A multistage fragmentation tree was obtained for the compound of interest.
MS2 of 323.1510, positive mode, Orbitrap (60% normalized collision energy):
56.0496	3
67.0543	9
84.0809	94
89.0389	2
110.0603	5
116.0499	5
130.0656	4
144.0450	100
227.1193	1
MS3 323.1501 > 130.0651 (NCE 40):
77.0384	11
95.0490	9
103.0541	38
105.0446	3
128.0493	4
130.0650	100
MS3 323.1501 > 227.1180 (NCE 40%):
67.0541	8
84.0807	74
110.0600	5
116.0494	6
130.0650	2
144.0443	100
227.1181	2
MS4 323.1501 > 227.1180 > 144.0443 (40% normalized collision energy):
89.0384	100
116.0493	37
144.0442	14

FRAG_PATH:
C18H19N4O2+ -(C4H4N2O)-> C14H15N2O+ -(C5H9N)-> C9H6NO+
ADDUCT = [M+H]+
FORMULA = C18H18N4O2
SMILES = O=C(c1cc2ccccc2[nH]1)N1CCCC(Oc2cnccn2)C1
